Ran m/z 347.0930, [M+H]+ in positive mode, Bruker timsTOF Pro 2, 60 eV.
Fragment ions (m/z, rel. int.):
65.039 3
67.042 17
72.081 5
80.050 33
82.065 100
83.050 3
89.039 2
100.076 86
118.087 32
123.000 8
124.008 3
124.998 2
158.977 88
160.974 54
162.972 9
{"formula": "C15H20Cl2N2O3", "smiles": "CC(CNC(=O)N1CC(O)CC1CO)c1c(Cl)cccc1Cl", "name": "(2S,4S)-N-[2-(2,6-dichlorophenyl)propyl]-4-hydroxy-2-(hydroxymethyl)pyrrolidine-1-carboxamide"}
